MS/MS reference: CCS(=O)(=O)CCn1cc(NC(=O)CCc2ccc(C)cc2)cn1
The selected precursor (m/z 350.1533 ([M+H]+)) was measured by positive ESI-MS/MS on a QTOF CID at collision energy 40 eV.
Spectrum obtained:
105.070: 100%
93.001: 48%
121.032: 41%
83.048: 36%
84.055: 34%
119.086: 33%
204.081: 18%
110.071: 11%
230.130: 11%
74.990: 9%
256.145: 6%
96.055: 4%
211.110: 4%
171.092: 4%
229.122: 3%
111.079: 3%
Collision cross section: 186.2
